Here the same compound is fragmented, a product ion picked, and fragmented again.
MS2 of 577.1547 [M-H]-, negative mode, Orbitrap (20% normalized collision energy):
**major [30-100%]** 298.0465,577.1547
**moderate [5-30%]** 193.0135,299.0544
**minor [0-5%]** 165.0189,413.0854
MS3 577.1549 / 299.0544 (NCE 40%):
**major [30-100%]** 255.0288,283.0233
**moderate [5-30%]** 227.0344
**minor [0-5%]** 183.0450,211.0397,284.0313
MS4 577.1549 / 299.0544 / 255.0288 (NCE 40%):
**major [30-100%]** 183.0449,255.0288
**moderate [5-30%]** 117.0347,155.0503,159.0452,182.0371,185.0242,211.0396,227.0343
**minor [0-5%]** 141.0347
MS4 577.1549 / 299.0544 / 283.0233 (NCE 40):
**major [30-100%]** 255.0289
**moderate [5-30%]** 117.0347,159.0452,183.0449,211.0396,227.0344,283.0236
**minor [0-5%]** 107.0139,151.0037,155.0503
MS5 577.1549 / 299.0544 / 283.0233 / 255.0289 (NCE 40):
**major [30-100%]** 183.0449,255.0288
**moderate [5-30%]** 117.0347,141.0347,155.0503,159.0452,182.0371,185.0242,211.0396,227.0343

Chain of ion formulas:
C27H29O14-, minus C11H18O8 gives C16H11O6-, minus C2H4O gives C14H7O5-
C27H29O14-, minus C11H18O8 gives C16H11O6-, minus CH4 gives C15H7O6-, minus CO gives C14H7O5-
What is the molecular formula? C27H30O14. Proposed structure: COc1cc(O)c2c(=O)c(OC3OC(CO)C(O)C3OC3OC(C)C(O)C(O)C3O)c(-c3ccc(O)cc3)oc2c1.
